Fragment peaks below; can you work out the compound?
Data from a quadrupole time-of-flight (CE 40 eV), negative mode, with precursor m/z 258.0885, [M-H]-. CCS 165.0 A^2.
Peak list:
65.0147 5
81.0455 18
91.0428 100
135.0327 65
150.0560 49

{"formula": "C13H13N3O3", "smiles": "COC(=O)c1cccc(NC(=O)c2cnn(C)c2)c1", "name": "methyl 3-(1-methyl-1H-pyrazole-4-amido)benzoate"}
